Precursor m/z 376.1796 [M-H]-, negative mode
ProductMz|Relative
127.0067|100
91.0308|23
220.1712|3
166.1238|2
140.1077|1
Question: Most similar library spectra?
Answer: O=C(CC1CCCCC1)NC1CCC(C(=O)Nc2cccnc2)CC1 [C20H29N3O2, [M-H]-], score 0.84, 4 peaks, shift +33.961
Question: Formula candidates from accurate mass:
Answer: C20H28ClN3O2 (-0.3 ppm), C10H29ClFN9OS (-5.2 ppm), C18H27ClF3N3 (+6.1 ppm); 58 CHNOPSFCl formulas within 10 ppm
Question: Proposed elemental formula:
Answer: C20H28ClN3O2
Question: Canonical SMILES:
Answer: O=C(CC1CCCCC1)NC1CCC(C(=O)Nc2ncccc2Cl)CC1
Question: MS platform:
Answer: Bruker timsTOF Pro 2
Question: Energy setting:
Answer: 40 eV
Question: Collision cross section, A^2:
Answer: 190.2
